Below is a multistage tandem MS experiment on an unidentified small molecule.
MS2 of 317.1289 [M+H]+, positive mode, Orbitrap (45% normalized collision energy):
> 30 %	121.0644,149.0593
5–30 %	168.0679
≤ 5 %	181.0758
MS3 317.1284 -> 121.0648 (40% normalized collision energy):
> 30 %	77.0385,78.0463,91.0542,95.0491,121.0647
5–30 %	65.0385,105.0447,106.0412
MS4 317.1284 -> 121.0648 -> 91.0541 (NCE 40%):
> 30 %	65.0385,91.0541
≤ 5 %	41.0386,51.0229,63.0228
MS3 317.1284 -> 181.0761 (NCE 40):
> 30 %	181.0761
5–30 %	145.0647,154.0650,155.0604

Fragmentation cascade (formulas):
C20H17N2O2+ -(C12H8N2O)-> C8H9O+ -(CH2O)-> C7H7+
C20H17N2O2+ -(C8H8O2)-> C12H9N2+
Neutral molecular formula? C20H16N2O2. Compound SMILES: c1cccc2cc3c(cc12)ncn3Cc1ccc(OC(C)=O)cc1.
